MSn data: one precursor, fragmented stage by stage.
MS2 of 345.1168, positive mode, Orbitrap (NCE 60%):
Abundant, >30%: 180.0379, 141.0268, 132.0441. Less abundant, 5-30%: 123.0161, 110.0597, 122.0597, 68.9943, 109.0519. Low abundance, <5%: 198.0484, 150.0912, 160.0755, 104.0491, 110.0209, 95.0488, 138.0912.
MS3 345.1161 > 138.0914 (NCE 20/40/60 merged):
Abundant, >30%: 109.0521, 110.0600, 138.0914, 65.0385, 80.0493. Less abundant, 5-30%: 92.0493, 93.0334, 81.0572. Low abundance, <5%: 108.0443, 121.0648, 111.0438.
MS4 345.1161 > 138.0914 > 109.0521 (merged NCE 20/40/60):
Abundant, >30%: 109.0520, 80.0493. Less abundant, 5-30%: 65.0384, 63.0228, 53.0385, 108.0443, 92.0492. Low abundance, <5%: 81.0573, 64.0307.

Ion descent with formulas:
C14H16F3N4O3+ -(C6H4F3N3O2)-> C8H12NO+ -(C2H5)-> C6H7NO+
adduct: [M+H]+
formula: C14H15F3N4O3
smiles: CCOc1ccccc1NC(=O)Cn1nc(C(F)(F)F)n(C)c1=O
